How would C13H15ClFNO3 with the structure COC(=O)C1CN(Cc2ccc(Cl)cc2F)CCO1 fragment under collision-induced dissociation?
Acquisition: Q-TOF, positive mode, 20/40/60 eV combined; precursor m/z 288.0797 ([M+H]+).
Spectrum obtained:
288.0805 122
143.0066 999
116.9907 29
108.0372 47
107.0297 76
Collision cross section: 163.4
